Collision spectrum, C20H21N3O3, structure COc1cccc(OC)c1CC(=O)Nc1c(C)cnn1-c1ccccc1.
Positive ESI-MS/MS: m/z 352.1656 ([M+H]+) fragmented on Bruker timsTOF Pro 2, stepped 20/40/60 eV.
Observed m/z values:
peaks:
- mz: 77.0387
  intensity: 0.03
- mz: 91.0546
  intensity: 0.14
- mz: 92.0522
  intensity: 0.02
- mz: 93.0705
  intensity: 0.02
- mz: 103.0544
  intensity: 0.02
- mz: 119.0611
  intensity: 0.07
- mz: 120.0812
  intensity: 0.05
- mz: 121.0650
  intensity: 0.02
- mz: 130.0657
  intensity: 0.20
- mz: 132.0697
  intensity: 0.09
- mz: 147.0921
  intensity: 0.06
- mz: 151.0759
  intensity: 0.16
- mz: 157.0765
  intensity: 0.06
- mz: 159.0796
  intensity: 0.03
- mz: 174.1035
  intensity: 1.00
- mz: 352.1665
  intensity: 0.82
